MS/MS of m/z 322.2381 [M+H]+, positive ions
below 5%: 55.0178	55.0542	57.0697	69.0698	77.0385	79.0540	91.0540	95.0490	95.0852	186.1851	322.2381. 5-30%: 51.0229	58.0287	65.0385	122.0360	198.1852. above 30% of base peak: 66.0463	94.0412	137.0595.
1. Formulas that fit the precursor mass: C12H31N7OS (-0.8 ppm), C19H31NO3 (+1.3 ppm), C16H32FNO4 (-2.2 ppm), C14H32ClN5O (+4.0 ppm), C13H32N5O2P (+4.6 ppm); 6 CHNOPSFCl formulas within 5 ppm
2. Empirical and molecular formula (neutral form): C19H31NO3
3. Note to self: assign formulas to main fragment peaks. 137.0595 C8H9O2+; 94.0412 C6H6O+; 66.0463 C5H6+
4. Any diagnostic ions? 77.0385 = phenyl
5. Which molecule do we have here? homodihydrocapsaicin
6. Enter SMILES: COc1cc(CNC(=O)CCCCCCCC(C)C)ccc1O
7. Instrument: Orbitrap ID-X, MSn scans merged into one pseudo-MS2
8. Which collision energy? stepped or merged NCE 15/20/40/60
